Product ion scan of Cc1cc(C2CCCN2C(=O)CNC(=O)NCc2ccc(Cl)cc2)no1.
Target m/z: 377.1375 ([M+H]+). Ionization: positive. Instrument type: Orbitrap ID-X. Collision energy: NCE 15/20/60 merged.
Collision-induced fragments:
236.103[74] 210.124[985] 193.097[59] 153.102[512] 151.087[27]
125.015[35] 84.044[37] 70.065[999]
